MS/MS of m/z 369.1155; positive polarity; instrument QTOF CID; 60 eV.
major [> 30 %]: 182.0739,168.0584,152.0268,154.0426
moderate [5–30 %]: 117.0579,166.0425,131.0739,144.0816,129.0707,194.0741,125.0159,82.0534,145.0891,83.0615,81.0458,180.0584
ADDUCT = [M+H]+
FORMULA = C16H21ClN4O2S
PRECURSOR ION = C16H22ClN4O2S+
DIAGNOSTIC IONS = 125.0159 = chlorobenzyl
SMILES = Cc1c(Cl)cccc1N1CCCN(S(=O)(=O)c2cn(C)cn2)CC1
